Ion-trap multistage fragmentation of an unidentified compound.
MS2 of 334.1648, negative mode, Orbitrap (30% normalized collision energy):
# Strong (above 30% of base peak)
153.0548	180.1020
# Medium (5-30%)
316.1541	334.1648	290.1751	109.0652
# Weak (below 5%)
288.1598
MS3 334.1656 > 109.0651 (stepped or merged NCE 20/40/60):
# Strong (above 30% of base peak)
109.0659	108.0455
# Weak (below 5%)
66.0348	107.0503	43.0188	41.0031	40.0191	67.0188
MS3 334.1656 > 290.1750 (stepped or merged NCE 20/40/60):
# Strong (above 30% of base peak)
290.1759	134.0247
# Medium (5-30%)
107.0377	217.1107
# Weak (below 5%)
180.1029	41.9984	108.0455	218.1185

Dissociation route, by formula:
C18H24NO5- -(C11H15NO4)-> C7H9O-
C18H24NO5- -(CO2)-> C17H24NO3-
What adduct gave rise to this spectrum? [M-H]-
What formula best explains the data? C18H25NO5
Connectivity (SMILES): CCOCCOc1cccc(NC(=O)C2CCCCC2C(=O)O)c1
